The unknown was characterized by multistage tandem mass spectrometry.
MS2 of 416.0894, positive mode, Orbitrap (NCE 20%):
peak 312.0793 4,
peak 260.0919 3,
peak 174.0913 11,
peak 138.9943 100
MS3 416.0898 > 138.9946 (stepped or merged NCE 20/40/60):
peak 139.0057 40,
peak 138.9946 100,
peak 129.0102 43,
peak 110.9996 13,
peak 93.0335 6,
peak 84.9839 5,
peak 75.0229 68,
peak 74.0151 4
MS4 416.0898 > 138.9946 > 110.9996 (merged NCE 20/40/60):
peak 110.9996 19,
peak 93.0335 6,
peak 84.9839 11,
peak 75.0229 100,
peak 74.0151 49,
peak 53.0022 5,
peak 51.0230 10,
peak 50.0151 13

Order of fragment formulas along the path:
C21H19ClNO6+ -(C14H15NO5)-> C7H4ClO+ -(CO)-> C6H4Cl+
- Which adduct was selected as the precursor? [M+H]+
- Which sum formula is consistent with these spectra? C21H18ClNO6
- Is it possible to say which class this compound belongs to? Indoles and derivatives / Benzoylindoles
- Name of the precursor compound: acemetacin
- Resolved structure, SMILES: Clc1ccc(C(=O)n2c(C)c(CC(=O)OCC(=O)O)c3cc(OC)ccc32)cc1
